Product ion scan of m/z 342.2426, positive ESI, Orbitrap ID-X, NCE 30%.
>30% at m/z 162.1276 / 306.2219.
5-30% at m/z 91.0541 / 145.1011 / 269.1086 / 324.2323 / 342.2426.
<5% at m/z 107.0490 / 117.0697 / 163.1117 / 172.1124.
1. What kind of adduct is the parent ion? [M+H]+
2. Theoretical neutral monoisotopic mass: 341.2355
3. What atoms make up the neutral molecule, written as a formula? C22H31NO2
4. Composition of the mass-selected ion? C22H32NO2+
5. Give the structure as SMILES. CCCC(NC(CCC)C(O)c1ccccc1)C(O)c1ccccc1
